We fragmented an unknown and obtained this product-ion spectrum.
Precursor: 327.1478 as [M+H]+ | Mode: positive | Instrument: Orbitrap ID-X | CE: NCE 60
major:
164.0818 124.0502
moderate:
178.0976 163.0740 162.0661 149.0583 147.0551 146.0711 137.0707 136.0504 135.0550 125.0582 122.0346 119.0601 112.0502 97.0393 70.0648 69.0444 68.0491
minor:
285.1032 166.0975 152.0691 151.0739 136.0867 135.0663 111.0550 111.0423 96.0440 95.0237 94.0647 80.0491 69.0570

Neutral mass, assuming [M+H]+: 327.1478 - 1.0073 = 326.1405 Da.
Mass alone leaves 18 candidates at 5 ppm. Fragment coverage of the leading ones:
C14H22N4O3S -2.3 ppm, 99%
C16H23ClN2O3 +2.5 ppm, 31%
C12H16F2N8O -3.0 ppm, 99%
C22H18N2O -4.3 ppm, 31%
C14H19FN4O4 +4.6 ppm, 99%
Equal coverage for C14H22N4O3S and C12H16F2N8O in the MS/MS; the formula we report is C14H22N4O3S (-2.3 ppm, RDBE 6).
Annotated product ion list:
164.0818 C8H10N3O+, loss of C6H13NO2S
162.0661 C8H8N3O+, loss of C6H15NO2S
147.0551 C8H7N2O+, loss of C6H16N2O2S
136.0504 C6H6N3O+, loss of C8H17NO2S
135.0550 C7H7N2O+, loss of C7H16N2O2S
124.0502 C5H6N3O+, loss of C9H17NO2S
97.0393 C4H5N2O+, loss of C10H18N2O2S
Observed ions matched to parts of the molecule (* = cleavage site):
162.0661 *Oc1nccnc1N1CCC(*)C1
135.0550 *c1nccnc1OCCC
97.0393 *Oc1nccnc1*
Hit: N-[1-(3-PROPOXYPYRAZIN-2-YL)PYRROLIDIN-3-YL]CYCLOPROPANESULFONAMIDE, C14H22N4O3S, CCCOc1nccnc1N1CCC(NS(=O)(=O)C2CC2)C1
